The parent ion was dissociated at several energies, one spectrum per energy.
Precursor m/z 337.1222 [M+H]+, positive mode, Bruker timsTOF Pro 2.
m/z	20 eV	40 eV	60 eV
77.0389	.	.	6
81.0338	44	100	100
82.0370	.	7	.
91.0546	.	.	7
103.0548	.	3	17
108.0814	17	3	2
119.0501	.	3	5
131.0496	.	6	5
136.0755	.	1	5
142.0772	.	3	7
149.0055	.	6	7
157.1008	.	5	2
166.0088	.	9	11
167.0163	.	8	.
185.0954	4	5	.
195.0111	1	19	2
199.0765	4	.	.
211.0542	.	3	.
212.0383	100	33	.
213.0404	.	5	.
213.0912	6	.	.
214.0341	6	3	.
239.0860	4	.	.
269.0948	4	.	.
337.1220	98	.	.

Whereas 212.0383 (C9H10NO3S+) is the most intense fragment under gentle conditions, 81.0338 (C5H5O+) prevails under harsh ones.
fragments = 212.0383 C9H10NO3S+, 195.0111 C9H7O3S+, 166.0088 C8H6O2S+, 108.0814 C7H10N+, 103.0548 C8H7+, 81.0338 C5H5O+
formula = C16H20N2O4S
smiles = CCN(Cc1ccoc1)C(=O)c1cc(C)c(C)c(S(N)(=O)=O)c1
